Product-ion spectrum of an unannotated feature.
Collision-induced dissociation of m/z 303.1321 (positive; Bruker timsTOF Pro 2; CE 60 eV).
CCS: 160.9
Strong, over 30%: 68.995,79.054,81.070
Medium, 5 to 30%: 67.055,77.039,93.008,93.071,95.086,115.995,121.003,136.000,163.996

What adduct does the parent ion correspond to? [M+H]+. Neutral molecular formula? C14H17F3N2O2. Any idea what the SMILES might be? CC(C)C1N(C(=O)c2conc2C(F)(F)F)CC12CCC2. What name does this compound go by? 1-(propan-2-yl)-2-[3-(trifluoromethyl)-1,2-oxazole-4-carbonyl]-2-azaspiro[3.3]heptane.
